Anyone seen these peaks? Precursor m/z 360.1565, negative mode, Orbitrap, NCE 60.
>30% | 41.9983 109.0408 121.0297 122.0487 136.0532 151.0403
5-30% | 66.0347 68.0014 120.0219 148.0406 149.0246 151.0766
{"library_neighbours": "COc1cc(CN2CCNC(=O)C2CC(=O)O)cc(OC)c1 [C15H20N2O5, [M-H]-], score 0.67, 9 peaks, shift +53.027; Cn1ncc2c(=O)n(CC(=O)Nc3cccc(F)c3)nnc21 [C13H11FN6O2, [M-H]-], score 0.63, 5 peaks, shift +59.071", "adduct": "[M-H]-", "formula": "C18H23N3O5", "name": "2-(3,5-dimethoxyphenyl)-2-[3-(3-methyl-1,2,4-oxadiazol-5-yl)piperidin-1-yl]acetic acid", "smiles": "COc1cc(OC)cc(C(C(=O)O)N2CCCC(c3nc(C)no3)C2)c1"}
